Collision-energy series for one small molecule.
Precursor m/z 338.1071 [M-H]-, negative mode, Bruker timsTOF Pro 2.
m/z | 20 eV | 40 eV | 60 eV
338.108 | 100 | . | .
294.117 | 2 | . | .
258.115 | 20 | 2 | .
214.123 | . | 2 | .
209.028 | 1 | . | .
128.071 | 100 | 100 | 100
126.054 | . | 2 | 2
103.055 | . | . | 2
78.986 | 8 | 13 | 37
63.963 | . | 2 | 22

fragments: 258.115 C15H16NO3-, 128.071 C6H10NO2-, 78.986 CH3O2S-, 63.963 O2S-
formula: C16H21NO5S
smiles: CS(=O)(=O)C(Cc1ccccc1)C(=O)N1CCC(C(=O)O)CC1
